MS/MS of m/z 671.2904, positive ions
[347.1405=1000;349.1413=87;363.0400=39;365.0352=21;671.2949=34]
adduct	[2M+Na]+
formula	C16H24N2O3S
rdbe	6
instrument	Bruker timsTOF Pro 2
collision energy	20 eV
ccs	247.0
